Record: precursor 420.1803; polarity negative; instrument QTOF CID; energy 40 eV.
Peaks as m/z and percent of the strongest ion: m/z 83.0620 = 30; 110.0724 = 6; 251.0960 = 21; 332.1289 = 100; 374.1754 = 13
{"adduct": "[M+HCOO]-", "formula": "C19H26ClN5O", "smiles": "CC1CCCCN1C(=O)c1ccc(NCc2ncnn2C(C)C)cc1Cl"}
